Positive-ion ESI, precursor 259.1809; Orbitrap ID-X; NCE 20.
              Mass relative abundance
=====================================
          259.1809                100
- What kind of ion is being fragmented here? [M+H]+
- Monoisotopic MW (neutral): 258.1732
- What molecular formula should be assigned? C16H22N2O
- What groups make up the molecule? amide, pyridine
- Proposed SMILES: C1(C2CCCCC2)CC1C(=O)NCc1cccnc1
